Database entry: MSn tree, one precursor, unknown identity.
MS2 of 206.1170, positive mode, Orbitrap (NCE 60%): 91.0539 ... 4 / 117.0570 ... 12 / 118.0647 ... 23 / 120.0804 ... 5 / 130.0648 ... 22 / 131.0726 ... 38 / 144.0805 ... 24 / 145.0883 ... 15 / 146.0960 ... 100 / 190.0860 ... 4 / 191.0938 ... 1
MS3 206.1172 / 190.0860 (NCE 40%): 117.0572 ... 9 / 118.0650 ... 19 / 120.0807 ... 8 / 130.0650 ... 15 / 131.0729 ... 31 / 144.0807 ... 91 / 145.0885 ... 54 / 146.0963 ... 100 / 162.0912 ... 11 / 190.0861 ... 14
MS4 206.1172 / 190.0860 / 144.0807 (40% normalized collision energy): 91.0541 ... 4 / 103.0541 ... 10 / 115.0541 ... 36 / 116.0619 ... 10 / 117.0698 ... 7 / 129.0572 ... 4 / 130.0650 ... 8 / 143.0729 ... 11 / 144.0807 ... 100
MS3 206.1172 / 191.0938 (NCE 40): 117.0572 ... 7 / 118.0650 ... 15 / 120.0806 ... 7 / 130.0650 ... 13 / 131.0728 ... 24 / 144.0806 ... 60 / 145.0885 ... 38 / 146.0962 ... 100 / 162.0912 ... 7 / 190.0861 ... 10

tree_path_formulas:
C12H16NO2+, minus CH4 gives C11H12NO2+, minus CH2O2 gives C10H10N+
C12H16NO2+, minus CH3 gives C11H13NO2+
{"adduct": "[M+H]+", "formula": "C12H15NO2", "smiles": "C1CC1(C(=O)O)c1ccc(N(C)C)cc1"}
